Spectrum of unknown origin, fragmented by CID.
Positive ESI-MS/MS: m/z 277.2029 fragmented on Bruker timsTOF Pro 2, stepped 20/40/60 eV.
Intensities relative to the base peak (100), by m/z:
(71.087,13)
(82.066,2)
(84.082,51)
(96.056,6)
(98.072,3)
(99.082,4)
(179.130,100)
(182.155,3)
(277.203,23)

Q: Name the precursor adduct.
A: [M+H]+
Q: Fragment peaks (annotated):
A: 179.130 C9H15N4+, 84.082 C5H10N+, 71.087 C5H11+
Q: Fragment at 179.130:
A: C9H15N4+
Q: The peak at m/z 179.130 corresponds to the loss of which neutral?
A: C6H10O
Q: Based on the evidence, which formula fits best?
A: C15H24N4O
Q: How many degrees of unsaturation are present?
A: 6
Q: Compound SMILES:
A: CCC(CC)C(=O)N1CCC(Nc2cnccn2)CC1
